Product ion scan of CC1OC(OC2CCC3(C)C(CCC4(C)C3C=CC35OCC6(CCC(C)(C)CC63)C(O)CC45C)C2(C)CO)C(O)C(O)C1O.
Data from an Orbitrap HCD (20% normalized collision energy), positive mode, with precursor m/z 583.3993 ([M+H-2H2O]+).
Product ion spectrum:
# medium
149.132 [C11H17+],201.164 [C15H21+],241.195 [C18H25+],267.211 [C20H27+]
# tall
75.044 [C3H7O2+],187.148 [C14H19+],213.163 [C16H21+],227.179 [C17H23+],361.288 [C27H37+],419.331 [C30H43O+],437.341 [C30H45O2+],583.399 [C36H55O6+]
